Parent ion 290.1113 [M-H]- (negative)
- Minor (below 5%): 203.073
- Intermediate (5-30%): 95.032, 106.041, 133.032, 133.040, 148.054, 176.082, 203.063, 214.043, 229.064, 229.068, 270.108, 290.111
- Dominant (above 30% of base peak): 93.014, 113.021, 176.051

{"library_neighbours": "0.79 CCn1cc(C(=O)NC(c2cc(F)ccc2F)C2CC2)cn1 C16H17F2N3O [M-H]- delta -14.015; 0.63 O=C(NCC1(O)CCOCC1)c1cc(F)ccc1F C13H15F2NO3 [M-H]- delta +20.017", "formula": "C15H15F2N3O", "neutral_losses": "FH (hydrogen fluoride) to 270.108", "smiles": "Cn1cc(C(=O)NC(c2cc(F)ccc2F)C2CC2)cn1", "instrument": "Bruker timsTOF Pro 2", "collision_energy": "stepped 20/40/60 eV", "ccs": "169.6"}
